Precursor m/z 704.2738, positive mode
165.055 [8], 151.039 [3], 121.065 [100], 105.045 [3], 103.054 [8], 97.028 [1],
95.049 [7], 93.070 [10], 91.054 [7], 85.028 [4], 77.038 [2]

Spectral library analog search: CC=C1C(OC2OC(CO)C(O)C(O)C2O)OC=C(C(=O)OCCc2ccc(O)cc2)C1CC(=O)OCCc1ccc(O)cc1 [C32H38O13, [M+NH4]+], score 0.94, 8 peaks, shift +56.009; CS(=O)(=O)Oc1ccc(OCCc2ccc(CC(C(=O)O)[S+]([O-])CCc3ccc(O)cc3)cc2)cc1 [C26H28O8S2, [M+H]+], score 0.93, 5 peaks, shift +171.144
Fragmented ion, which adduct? [M+NH4]+
Identify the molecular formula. C31H42O17
Class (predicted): Prenol lipids / Terpene glycosides
What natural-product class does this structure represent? Terpenoids; Monoterpenoids
Which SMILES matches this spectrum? CC=C1C(OC2OC(COC3OC(CO)C(O)C(O)C3O)C(O)C(O)C2O)OC=C(C(=O)OC)C1CC(=O)OCCc1ccc(O)cc1
Compound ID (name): Excelside b
Instrument: Orbitrap ID-X
Which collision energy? NCE 60%
